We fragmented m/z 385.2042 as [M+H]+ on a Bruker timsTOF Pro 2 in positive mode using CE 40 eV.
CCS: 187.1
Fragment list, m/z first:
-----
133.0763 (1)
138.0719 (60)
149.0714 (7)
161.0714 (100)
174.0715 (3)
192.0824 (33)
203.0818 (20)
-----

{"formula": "C21H25FN4O2", "smiles": "c1cccc2c1n(C)c(=O)n2CCC(=O)NCC(c1cccc(F)c1)N(C)C"}
